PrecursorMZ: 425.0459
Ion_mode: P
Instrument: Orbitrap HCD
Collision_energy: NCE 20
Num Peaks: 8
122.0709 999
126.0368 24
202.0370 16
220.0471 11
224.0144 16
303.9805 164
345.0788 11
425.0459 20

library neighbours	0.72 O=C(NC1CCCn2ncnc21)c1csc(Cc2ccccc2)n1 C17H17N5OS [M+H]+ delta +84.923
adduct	[M]+
formula	C12H19N4O7P2S+
fragments	303.9805 C6H12NO7P2S+; 122.0709 C6H8N3+
class	Diazines / Pyrimidines and pyrimidine derivatives
np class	Alkaloids / Nicotinic acid alkaloids / Pyridine alkaloids
name	thiamine diphosphate
smiles	Cc1ncc(C[n+]2csc(CCOP(=O)(O)OP(=O)(O)O)c2C)c(N)n1
